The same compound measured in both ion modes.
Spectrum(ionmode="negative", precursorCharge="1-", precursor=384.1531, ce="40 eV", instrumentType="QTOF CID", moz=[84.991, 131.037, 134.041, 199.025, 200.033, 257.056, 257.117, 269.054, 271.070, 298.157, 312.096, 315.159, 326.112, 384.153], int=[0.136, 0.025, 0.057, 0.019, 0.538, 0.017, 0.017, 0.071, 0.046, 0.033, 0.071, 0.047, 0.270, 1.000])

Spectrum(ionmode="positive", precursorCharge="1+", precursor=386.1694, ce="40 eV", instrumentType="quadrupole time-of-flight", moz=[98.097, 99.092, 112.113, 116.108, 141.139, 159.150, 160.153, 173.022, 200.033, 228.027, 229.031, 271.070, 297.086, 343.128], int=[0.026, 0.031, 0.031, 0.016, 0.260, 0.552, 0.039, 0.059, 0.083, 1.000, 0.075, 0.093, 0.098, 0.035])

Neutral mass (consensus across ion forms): 385.1604 from 384.1531 as [M-H]-, 385.1621 from 386.1694 as [M+H]+
formula: C18H22F3N3O3
fragments: from the [M-H]- precursor, 315.159 C17H21N3O3-; 312.096 C14H13F3N3O2-; 269.054 C12H8F3N2O2-; 200.033 C9H5F3NO-; 84.991 CF3O-
smiles: c1c(OC(F)(F)F)ccc2cc(C(=O)N3CCN(CC(O)CC)CC3)[nH]c12
